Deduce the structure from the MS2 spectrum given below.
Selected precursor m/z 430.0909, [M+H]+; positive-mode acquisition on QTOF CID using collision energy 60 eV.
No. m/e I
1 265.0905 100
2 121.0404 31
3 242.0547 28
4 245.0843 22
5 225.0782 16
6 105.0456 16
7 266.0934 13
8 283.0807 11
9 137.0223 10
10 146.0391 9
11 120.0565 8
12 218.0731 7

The [M+H]+ assignment implies a neutral mass of 430.0909 - 1.0073 = 429.0836 Da.
Taking C15H14F3N7O3S from the 255 candidates at 10 ppm (+1.2 ppm error, RDBE 11).
Going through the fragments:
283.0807 C12H10F3N4O+, loss of C3H5N3O2S
242.0547 C10H7F3N3O+, loss of C5H8N4O2S
Formula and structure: C15H14F3N7O3S; Cn1nncc1S(=O)(=O)N1CCC(c2nc(-c3cccnc3)no2)(C(F)(F)F)C1
